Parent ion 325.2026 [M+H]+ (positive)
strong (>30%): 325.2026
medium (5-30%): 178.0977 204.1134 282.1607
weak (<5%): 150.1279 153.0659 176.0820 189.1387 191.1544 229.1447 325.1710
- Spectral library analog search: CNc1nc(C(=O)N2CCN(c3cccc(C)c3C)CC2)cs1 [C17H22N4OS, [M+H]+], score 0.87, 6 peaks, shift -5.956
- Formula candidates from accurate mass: C19H24N4O (+1.0 ppm), C9H22F2N10O (+2.2 ppm), C16H25FN4O2 (-2.6 ppm), C18H29ClN2O (-4.7 ppm); 12 CHNOPSFCl formulas within 5 ppm
- Which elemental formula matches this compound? C19H24N4O
- Give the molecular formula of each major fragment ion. 282.1607 C17H20N3O+; 204.1134 C11H14N3O+; 178.0977 C9H12N3O+; 176.0820 C9H10N3O+
- What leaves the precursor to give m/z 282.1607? C2H5N
- Structure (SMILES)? c1ccc(N2CCN(C(=O)c3cc(C4CC4)[nH]n3)CC2)c(C)c1C
- Proposed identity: 1-(3-CYCLOPROPYL-1H-PYRAZOLE-5-CARBONYL)-4-(2,3-DIMETHYLPHENYL)PIPERAZINE
- MS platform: Orbitrap ID-X
- CE: NCE 20
